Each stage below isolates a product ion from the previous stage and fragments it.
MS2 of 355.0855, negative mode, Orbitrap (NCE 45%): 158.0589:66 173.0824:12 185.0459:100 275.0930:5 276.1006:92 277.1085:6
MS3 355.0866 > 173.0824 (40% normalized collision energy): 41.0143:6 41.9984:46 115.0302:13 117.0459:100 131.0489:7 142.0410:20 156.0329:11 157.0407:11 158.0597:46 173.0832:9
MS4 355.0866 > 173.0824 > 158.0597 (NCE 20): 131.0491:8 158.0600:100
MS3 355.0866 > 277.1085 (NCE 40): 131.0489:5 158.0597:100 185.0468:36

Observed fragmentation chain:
C17H15N4O3S- -(CH2O2S)-> C16H13N4O-
What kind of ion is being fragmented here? [M-H]-
Predicted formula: C17H16N4O3S
What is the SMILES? CS(=O)(=O)Cc1ccc(C(=O)Nc2cccc(-c3ncn[nH]3)c2)cc1
